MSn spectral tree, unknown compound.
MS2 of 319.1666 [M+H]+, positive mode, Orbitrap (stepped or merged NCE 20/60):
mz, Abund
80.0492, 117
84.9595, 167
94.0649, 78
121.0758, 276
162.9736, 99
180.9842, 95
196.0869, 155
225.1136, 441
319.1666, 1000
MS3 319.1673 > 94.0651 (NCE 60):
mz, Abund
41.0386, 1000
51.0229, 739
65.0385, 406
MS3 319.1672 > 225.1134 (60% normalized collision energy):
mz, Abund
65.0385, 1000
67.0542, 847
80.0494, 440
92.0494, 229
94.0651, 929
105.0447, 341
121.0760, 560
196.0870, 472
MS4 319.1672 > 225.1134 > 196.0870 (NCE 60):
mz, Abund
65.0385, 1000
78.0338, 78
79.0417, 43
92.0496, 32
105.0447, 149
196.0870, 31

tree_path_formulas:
C18H19N6+ -(C12H11N5)-> C6H8N+
C18H19N6+ -(C5H6N2)-> C13H13N4+ -(CH3N)-> C12H10N3+
1. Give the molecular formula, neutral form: C18H18N6
2. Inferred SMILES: c1cncc(-c2nc3c(c(N4CCc5cn[nH]c5C4)n2)CCC3)c1
